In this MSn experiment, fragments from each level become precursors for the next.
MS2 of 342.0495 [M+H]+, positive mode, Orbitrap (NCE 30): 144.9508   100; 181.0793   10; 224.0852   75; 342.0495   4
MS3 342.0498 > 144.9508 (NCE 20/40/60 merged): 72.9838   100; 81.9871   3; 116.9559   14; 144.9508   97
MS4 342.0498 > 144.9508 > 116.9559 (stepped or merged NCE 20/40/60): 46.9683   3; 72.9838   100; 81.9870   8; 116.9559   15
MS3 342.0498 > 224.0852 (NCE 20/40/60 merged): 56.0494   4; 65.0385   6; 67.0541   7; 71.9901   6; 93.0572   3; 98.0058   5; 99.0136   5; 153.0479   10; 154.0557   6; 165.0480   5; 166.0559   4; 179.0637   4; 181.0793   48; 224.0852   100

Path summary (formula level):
C14H17ClN3OS2+ -(C9H15N3S)-> C5H2ClOS+ -(CO)-> C4H2ClS+
C14H17ClN3OS2+ -(C4H3ClS)-> C10H14N3OS+
formula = C14H16ClN3OS2
smiles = CCc1nnc(C2CCN(C(=O)c3ccc(Cl)s3)CC2)s1
